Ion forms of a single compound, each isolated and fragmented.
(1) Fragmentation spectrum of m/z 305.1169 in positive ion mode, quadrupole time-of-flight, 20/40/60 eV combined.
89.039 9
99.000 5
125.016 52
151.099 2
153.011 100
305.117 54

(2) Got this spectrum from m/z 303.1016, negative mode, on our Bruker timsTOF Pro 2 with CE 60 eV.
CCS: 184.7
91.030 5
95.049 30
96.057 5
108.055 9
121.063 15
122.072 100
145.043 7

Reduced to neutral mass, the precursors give 304.1096 from 305.1169 as [M+H]+; 304.1089 from 303.1016 as [M-H]-.
formula: C15H17ClN4O
fragments: from the [M+H]+ precursor, 153.011 C8H6ClO+, 125.016 C7H6Cl+, 89.039 C7H5+
smiles: Cc1nc(C2CCN(C(=O)c3ccc(Cl)c(C)c3)C2)n[nH]1
